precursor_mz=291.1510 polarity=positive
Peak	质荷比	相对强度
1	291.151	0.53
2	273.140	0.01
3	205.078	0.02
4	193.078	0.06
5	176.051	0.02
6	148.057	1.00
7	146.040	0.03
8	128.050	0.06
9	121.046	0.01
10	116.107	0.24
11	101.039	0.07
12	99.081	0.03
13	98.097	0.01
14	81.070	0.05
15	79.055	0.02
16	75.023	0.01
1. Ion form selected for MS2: [M+H]+
2. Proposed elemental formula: C16H19FN2O2
3. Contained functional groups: amide, benzene ring, indole, aryl fluoride
4. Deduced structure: O=C(Cc1c[nH]c2cc(F)ccc12)NCC1CCCCO1
5. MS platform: Bruker timsTOF Pro 2
6. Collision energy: stepped 20/40/60 eV
7. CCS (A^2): 168.3
